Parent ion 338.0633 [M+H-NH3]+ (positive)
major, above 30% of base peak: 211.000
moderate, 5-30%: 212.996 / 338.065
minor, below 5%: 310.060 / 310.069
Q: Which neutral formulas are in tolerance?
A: C14H18N4O3S2 (+1.5 ppm), C10H19Cl2F3N4O2 (-3.2 ppm), C11H23Cl2F2N2O2P (-4.7 ppm), C10H18N4O8S (-5.5 ppm), C8H18ClF3N6O2S (-7.6 ppm); 129 CHNOPSFCl formulas within 10 ppm
Q: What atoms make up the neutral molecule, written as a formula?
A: C14H18N4O3S2
Q: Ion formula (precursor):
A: C14H16N3O3S2+
Q: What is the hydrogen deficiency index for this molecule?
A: 8
Q: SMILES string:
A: CN(C)c1nc2sc(C(=O)NC3(C(N)=O)CCOCC3)cc2s1
Q: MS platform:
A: Bruker timsTOF Pro 2
Q: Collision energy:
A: 20 eV
Q: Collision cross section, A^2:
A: 177.9
